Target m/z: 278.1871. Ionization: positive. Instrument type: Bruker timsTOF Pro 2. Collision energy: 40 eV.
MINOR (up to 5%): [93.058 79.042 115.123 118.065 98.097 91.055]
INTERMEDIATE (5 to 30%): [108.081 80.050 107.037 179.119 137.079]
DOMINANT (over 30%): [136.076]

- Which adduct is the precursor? [M+H]+
- Precursor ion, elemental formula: C15H24N3O2+
- Label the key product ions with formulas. 179.119 C10H15N2O+, 136.076 C8H10NO+, 108.081 C7H10N+, 107.037 C6H5NO+, 80.050 C5H6N+
- m/z 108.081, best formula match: C7H10N+
- What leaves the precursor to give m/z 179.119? C5H9NO
- what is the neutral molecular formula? C15H23N3O2
- How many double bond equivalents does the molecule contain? 6
- Molecular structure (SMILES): CCCc1[nH]ccc1C(=O)N1CCNC(=O)C1C(C)C
- Title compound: 3-(propan-2-yl)-4-(2-propyl-1H-pyrrole-3-carbonyl)piperazin-2-one
